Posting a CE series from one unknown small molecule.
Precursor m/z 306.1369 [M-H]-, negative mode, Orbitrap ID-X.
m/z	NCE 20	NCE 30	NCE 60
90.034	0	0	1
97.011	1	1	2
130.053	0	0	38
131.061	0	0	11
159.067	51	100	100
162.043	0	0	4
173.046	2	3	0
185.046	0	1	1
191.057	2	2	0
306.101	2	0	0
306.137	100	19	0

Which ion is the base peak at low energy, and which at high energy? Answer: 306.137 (C17H16N5O-) and 159.067 (C8H7N4-), respectively.
Question: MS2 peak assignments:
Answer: 159.067 C8H7N4-
Question: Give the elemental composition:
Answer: C17H17N5O
Question: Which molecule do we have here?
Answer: N~1~-(3,5-DIMETHYLPHENYL)-2-[3-(2-PYRIDYL)-1H-1,2,4-TRIAZOL-5-YL]ACETAMIDE
Question: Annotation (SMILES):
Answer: Cc1cc(C)cc(NC(=O)Cc2nc(-c3ccccn3)n[nH]2)c1
